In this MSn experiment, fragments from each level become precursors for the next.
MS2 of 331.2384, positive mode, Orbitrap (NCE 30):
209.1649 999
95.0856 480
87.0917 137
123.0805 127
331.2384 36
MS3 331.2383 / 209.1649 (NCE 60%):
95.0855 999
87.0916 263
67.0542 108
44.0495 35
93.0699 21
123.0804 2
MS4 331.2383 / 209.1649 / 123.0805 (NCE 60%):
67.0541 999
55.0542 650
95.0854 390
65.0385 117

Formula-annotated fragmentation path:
C20H31N2O2+, minus C8H10O gives C12H21N2O+, minus C4H10N2 gives C8H11O+
adduct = [M+H]+
formula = C20H30N2O2
smiles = O=C(C1CC2CCC1C2)N1CCN(C(=O)C2CC3CCC2C3)CC1
